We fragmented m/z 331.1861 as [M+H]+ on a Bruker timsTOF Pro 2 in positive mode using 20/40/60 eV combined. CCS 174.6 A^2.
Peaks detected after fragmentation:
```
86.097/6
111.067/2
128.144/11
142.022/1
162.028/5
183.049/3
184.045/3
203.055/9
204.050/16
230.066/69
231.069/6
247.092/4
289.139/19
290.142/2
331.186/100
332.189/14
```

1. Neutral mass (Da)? 330.1780
2. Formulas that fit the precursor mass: C14H21F3N6 (+2.6 ppm), C13H26ClF3N4 (-3.0 ppm), C16H22N6O2 (-4.8 ppm), C15H26F4O3 (-9.0 ppm); 35 CHNOPSFCl formulas within 10 ppm
3. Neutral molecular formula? C14H21F3N6
4. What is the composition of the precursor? C14H22F3N6+
5. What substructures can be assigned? tertiary amine, pyrimidine, trifluoromethyl
6. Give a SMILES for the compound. CC(C)N(CCNc1cc(C(F)(F)F)nc2ncnn12)C(C)C
7. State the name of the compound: N-{2-[bis(propan-2-yl)amino]ethyl}-5-(trifluoromethyl)-[1,2,4]triazolo[1,5-a]pyrimidin-7-amine
